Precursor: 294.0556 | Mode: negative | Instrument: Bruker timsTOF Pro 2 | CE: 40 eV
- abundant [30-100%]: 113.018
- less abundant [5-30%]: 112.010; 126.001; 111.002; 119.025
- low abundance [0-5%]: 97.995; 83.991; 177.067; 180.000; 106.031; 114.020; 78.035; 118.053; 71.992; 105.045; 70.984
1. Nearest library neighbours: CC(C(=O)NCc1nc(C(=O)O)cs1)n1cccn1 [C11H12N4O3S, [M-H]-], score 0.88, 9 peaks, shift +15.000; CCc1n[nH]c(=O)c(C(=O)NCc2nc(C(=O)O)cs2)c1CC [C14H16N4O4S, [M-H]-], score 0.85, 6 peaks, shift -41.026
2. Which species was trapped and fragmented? [M-H]-
3. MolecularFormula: C12H13N3O4S
4. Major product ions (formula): 126.001 C5H4NOS-, 113.018 C4H5N2S-, 112.010 C4H4N2S-
5. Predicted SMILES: CCc1noc(C)c1C(=O)NCc1nc(C(=O)O)cs1
